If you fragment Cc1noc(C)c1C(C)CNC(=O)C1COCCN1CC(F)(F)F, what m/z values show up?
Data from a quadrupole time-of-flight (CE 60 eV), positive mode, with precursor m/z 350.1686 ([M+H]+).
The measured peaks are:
(168.064 100), (112.037 97), (140.069 82), (138.053 49), (92.031 45), (110.022 35), (150.053 19), (83.011 6), (85.053 6), (124.038 6), (80.050 4), (130.046 3)
